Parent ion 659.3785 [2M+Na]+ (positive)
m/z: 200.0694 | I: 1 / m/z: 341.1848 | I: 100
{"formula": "C18H26N2O3", "precursor_ion": "C36H52N4NaO6+", "smiles": "COC(CNC(=O)N1CCOCC2(CCC2)C1)c1ccccc1", "instrument": "Bruker timsTOF Pro 2", "collision_energy": "60 eV", "ccs": "255.1"}
